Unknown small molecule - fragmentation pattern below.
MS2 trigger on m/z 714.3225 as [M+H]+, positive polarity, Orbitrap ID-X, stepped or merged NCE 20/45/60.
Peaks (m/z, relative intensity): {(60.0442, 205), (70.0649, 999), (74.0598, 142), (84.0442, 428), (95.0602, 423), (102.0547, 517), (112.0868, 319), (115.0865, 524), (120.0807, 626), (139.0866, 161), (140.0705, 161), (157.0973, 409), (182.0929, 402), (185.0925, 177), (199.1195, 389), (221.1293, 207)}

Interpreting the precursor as [M+H]+ gives M = 714.3225 - 1.0073, i.e. 713.3152 Da.
Accurate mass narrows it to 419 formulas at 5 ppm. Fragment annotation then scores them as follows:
C28H51N5O14S -0.1 ppm, 100%
C31H48ClN7O10 +0.1 ppm, 100%
C32H43N9O10 +2.7 ppm, 100%
Fragment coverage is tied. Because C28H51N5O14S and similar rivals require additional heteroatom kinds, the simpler C32H43N9O10 is chosen (+2.7 ppm; RDBE 16).
Product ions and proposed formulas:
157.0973 C7H13N2O2+, loss of C25H31N7O8
120.0807 C8H10N+, loss of C24H34N8O10; phenylalanine immonium
115.0865 C5H11N2O+, loss of C27H33N7O9
102.0547 C4H8NO2+, loss of C28H36N8O8
95.0602 C5H7N2+, loss of C27H37N7O10
84.0442 C4H6NO+, loss of C28H38N8O9
70.0649 C4H8N+, loss of C28H36N8O10
Each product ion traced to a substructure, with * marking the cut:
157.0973 *CCCC(NC(C)=O)C(=O)N*
120.0807 *NC(*)Cc1ccccc1
84.0442 *CC(*)NC(C)=O
Identity: RETF, C32H43N9O10, structure c1([N+](=O)[O-])ccc(NC(=O)C(Cc2ccccc2)NC(=O)C(NC(=O)C(CCC(=O)O)NC(=O)C(CCCN=C(N)N)NC(C)=O)C(C)O)cc1.
